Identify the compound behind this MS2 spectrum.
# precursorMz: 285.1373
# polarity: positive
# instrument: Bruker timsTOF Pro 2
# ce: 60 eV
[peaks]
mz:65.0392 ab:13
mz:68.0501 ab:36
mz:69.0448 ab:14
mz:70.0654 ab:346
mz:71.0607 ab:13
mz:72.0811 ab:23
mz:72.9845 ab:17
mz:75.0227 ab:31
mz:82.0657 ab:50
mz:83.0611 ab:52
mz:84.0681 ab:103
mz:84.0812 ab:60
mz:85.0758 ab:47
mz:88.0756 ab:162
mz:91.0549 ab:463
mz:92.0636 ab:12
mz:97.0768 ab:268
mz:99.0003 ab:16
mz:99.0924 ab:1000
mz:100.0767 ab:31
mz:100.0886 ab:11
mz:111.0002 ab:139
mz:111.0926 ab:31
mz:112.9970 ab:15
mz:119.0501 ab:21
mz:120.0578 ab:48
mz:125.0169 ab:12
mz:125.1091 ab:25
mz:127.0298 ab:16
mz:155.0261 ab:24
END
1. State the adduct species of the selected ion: [M+H]+
2. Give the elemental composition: C14H21ClN2O2
3. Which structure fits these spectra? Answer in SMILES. c1cc(Cl)ccc1OCCN1CCN(CCO)CC1
